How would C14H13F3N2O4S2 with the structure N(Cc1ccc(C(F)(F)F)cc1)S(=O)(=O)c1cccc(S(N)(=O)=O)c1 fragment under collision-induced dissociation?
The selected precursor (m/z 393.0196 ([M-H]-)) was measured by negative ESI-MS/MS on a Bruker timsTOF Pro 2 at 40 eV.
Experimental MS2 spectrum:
79.981:0.365
108.045:0.071
145.027:0.122
155.005:0.051
156.012:1.000
183.024:0.111
219.975:0.562
393.019:0.038
CCS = 181.2
